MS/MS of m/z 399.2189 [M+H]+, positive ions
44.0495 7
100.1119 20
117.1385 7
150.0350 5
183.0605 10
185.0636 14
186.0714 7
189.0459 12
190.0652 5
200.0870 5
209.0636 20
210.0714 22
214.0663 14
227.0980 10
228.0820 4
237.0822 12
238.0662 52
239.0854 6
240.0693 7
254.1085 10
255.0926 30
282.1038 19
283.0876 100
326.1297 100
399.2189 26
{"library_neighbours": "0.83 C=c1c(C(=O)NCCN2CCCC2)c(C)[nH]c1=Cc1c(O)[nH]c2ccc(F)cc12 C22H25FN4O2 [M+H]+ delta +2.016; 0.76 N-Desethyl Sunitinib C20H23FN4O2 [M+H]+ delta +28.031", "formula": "C22H27FN4O2", "fragments": "326.1297 C18H17FN3O2+; 283.0876 C16H12FN2O2+; 255.0926 C15H12FN2O+; 238.0662 C15H9FNO+; 210.0714 C14H9FN+", "groups": "amide, lactam, tertiary amine, benzene ring, aryl fluoride", "name": "Sunitinib", "smiles": "CCN(CC)CCNC(=O)c1c(C)[nH]c(C=C2C(=O)Nc3ccc(F)cc32)c1C", "instrument": "Orbitrap ID-X, MSn scans merged into one pseudo-MS2", "collision_energy": "stepped or merged NCE 20/30/40/60"}
